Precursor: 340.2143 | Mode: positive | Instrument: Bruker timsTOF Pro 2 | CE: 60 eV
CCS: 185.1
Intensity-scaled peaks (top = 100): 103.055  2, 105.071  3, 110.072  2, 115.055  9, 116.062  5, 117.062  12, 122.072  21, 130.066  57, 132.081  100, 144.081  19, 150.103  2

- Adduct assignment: [M+H]+
- Provide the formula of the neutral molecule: C19H25N5O
- Which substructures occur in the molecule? amide; tertiary amine; benzene ring
- Annotation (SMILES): CNC(=O)C1Cc2ccccc2CN1Cc1nnc(C2CCC2)n1C
